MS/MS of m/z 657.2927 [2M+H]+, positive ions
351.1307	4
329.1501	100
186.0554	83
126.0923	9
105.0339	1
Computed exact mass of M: 328.1423
Proposed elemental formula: C18H20N2O4
Structure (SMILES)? CCN1CC(COC(=O)c2c(C)noc2-c2ccccc2)CC1=O
What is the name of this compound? (1-ethyl-5-oxopyrrolidin-3-yl)methyl 3-methyl-5-phenyl-1,2-oxazole-4-carboxylate
Which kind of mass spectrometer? Bruker timsTOF Pro 2
Which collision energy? 40 eV
CCS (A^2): 242.0
